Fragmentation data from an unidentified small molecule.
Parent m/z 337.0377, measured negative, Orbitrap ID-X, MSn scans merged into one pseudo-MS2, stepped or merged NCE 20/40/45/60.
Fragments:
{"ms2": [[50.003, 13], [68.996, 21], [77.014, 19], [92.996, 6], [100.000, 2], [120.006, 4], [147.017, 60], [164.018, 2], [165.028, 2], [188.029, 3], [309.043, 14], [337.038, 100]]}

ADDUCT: [M-H]-
NEUTRAL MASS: 338.0449
PRECURSOR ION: C14H8F3N4OS-
FRAGMENTS: 309.043 C13H8F3N4S-; 147.017 C5H2F3N2-; 77.014 C4HN2-; 68.996 CF3-
NEUTRAL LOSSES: CO (carbon monoxide) to 309.043
FORMULA: C14H9F3N4OS
RDBE: 11
GROUPS: amide, benzene ring, thiazole, pyrimidine, trifluoromethyl
SMILES: Cc1cccc2sc(NC(=O)c3nccc(C(F)(F)F)n3)nc12
NAME: N-(4-methyl-1,3-benzothiazol-2-yl)-4-(trifluoromethyl)pyrimidine-2-carboxamide
